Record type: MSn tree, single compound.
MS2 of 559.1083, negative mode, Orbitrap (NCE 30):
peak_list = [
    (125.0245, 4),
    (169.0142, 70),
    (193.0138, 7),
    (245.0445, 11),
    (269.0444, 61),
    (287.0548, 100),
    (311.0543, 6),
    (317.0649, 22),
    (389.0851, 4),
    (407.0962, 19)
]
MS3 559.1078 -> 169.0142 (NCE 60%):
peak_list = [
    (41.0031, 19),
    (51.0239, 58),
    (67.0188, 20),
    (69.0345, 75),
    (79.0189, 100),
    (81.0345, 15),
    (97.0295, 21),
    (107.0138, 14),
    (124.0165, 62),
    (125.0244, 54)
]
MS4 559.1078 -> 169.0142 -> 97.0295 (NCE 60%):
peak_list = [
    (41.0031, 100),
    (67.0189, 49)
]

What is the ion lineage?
C26H23O14- -(C19H18O9)-> C7H5O5- -(C2O3)-> C5H5O2-
- Which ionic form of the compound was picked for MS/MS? [M-H]-
- Formula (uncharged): C26H24O14
- Molecule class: Carbohydrates and carbohydrate conjugates
- SMILES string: O=C(OC1C(c2c(O)cc(O)c(C(=O)c3ccc(O)cc3)c2O)OC(CO)C(O)C1O)c1cc(O)c(O)c(O)c1
